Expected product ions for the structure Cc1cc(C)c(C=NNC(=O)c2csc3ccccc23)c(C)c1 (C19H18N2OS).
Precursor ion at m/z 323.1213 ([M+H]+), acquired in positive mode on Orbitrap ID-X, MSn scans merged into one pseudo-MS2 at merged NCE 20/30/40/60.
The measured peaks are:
<44.0130, 8> CH2NO+;<81.0332, 35>;<89.0384, 65>;<91.0540, 35> C7H7+;<95.0490, 12>;<103.0541, 23> C8H7+;<119.0853, 17> C9H11+;<130.0650, 96> C9H8N+;<131.0728, 99> C9H9N+;<133.0105, 22> C8H5S+;<135.0261, 51> C8H7S+;<146.0963, 88> C10H12N+;<148.0215, 13> C8H6NS+;<160.0215, 7> C9H6NS+;<161.0055, 62> C9H5OS+;<176.0166, 15> C9H6NOS+;<178.0321, 47> C9H8NOS+;<189.1023, 13> C11H13N2O+;<203.0274, 55> C10H7N2OS+;<323.1215, 100> C19H19N2OS+
